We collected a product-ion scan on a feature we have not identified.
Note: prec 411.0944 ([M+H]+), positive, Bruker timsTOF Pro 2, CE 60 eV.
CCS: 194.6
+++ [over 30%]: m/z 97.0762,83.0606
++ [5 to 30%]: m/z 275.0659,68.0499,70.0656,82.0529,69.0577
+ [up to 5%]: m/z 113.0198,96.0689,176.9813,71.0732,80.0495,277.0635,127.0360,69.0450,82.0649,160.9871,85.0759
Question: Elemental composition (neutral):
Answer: C17H16F2N4O4S
Question: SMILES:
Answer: S(=O)(=O)(c1cc(F)ccc1F)N1CCN(Cc2nc(-c3ccco3)no2)CC1
